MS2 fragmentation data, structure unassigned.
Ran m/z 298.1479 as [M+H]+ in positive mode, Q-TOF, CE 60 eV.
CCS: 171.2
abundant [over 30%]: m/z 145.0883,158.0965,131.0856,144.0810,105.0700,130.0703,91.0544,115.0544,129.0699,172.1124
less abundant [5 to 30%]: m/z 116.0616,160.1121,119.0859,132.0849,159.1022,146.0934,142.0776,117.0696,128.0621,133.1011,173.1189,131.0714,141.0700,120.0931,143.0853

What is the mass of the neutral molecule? 297.1399. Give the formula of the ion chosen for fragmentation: C15H24NO3S+. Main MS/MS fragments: 158.0965 C11H12N+; 145.0883 C10H11N+; 144.0810 C10H10N+; 131.0856 C10H11+; 130.0703 C6H12NS+; 115.0544 C9H7+; 105.0700 C8H9+; 91.0544 C7H7+. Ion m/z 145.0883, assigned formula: C10H11N+. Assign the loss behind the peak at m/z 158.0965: C4H12O3S. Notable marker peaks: 91.0544 = benzyl/tropylium. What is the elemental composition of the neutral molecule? C15H23NO3S. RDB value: 5. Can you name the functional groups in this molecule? sulfone; tertiary amine; benzene ring; morpholine. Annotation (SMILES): Cc1ccc(C2CN(CCS(C)(=O)=O)CCO2)c(C)c1. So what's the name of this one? 2-(2,4-dimethylphenyl)-4-(2-methanesulfonylethyl)morpholine.
